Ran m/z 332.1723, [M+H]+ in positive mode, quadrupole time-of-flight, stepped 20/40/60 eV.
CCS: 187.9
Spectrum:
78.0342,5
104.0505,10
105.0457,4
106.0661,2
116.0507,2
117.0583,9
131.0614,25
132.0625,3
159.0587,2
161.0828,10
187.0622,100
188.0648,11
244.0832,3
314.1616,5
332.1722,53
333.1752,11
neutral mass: 331.1644
precursor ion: C16H22N5O3+
fragments: 314.1616 C16H20N5O2+, 244.0832 C11H10N5O2+, 187.0622 C9H7N4O+, 161.0828 C8H9N4+, 131.0614 C8H7N2+, 117.0583 C8H7N+, 78.0342 C5H4N+
neutral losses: H2O (water) to 314.1616
formula: C16H21N5O3
groups: amide; alcohol; pyridine; pyrazole
smiles: CC(C)(C)C(O)CNC(=O)C(=O)Nc1c[nH]nc1-c1ccccn1
